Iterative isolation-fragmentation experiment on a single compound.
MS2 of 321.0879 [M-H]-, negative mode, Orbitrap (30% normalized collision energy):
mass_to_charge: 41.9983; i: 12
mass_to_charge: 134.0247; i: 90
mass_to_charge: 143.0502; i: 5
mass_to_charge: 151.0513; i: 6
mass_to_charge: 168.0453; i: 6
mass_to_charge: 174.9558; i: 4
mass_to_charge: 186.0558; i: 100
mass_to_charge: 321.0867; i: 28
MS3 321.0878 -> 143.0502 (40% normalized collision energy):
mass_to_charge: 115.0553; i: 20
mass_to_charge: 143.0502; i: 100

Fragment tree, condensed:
C18H13N2O4- -(C8H6N2O3)-> C10H7O-
Top-ranked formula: C18H14N2O4
In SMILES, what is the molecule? Oc1cc2ccccc2cc1C(=O)NN=Cc1ccc(O)c(O)c1
Name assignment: Dynasore
